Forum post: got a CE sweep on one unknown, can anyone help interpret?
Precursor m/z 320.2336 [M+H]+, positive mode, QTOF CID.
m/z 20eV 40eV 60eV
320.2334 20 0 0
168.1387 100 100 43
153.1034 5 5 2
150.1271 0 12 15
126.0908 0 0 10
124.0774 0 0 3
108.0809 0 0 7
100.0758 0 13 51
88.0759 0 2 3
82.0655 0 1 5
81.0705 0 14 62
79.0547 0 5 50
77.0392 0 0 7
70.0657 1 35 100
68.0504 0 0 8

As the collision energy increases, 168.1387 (C10H18NO+) gives way to 70.0657 (C4H8N+) as the dominant ion.
formula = C18H29N3O2
smiles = CN(C)Cc1cc(OC2CCN(C3CCCCC3O)C2)ccn1
